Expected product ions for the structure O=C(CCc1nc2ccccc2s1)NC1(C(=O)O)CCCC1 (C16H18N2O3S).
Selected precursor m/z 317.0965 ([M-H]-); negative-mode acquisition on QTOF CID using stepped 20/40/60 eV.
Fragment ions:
tall, >30%: m/z 128.0720 [C6H10NO2-], 317.0969 [C16H17N2O3S-]
medium, 5-30%: m/z 134.0074 [C7H4NS-], 273.1072 [C15H17N2OS-]
short, <5%: m/z 123.0147
CCS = 184.8
